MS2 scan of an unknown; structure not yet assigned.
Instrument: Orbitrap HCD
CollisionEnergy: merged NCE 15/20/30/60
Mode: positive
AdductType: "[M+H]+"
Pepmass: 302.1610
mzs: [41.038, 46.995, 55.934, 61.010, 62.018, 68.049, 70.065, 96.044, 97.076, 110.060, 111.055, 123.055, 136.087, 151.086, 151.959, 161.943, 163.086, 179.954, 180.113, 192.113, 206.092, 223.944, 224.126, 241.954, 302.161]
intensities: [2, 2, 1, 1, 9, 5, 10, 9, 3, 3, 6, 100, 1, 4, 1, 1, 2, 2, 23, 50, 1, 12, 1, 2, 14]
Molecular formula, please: C15H19N5O2
Identify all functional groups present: amide, pyrrolidine, pyrazole
Connectivity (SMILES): Cc1ccc(OC2CCN(C(=O)c3c(C)n[nH]c3C)C2)nn1
